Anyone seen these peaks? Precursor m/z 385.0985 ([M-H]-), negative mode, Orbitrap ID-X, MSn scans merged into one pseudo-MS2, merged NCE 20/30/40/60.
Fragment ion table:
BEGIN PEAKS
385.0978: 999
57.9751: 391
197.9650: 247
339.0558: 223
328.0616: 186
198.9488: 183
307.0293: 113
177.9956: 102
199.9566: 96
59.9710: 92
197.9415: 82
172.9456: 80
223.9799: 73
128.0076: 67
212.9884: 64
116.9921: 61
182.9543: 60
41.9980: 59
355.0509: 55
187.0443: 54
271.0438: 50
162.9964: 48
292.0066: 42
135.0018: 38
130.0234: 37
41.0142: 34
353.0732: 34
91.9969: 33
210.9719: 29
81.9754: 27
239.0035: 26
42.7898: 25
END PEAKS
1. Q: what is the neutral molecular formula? C17H23ClN2O4S
2. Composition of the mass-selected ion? C17H22ClN2O4S-
3. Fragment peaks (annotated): 339.0558 C15H16ClN2O3S-; 212.9884 C8H6ClN2OS-; 57.9751 CNS-
4. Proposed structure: CCOC(=O)C1CCN(C(=S)Nc2cc(OC)c(Cl)cc2OC)CC1
